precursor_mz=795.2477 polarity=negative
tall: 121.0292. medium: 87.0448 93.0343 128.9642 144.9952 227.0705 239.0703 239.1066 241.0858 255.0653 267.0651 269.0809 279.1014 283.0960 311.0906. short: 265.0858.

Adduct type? [M-H]-
MolecularFormula: C40H44O17
Propose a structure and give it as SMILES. OCC1OC(c2c(O)cc(C3C(c4ccc(O)cc4)OC(c4ccc(O)cc4)C3c3cc(O)c(C4OC(CO)C(O)C(O)C4O)c(O)c3)cc2O)C(O)C(O)C1O
What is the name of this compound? challenge-187
Instrument: Orbitrap ID-X
Energy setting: NCE 60
